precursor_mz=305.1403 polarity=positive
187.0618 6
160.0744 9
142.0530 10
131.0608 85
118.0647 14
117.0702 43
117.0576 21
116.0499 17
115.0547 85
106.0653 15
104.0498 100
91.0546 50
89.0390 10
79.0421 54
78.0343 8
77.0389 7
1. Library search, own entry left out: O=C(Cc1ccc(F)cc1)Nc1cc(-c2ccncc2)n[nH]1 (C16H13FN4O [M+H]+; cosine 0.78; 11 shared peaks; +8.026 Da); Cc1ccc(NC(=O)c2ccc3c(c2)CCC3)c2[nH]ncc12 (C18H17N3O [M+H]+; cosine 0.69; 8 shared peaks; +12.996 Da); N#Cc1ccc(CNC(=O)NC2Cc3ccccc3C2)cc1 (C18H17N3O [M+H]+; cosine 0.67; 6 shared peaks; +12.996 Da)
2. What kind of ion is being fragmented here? [M+H]+
3. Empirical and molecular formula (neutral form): C18H16N4O
4. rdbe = 13
5. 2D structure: O=C(Nc1cc(-c2ccncc2)n[nH]1)C1(c2ccccc2)CC1
6. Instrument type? Bruker timsTOF Pro 2
7. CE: 60 eV
8. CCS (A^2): 181.8
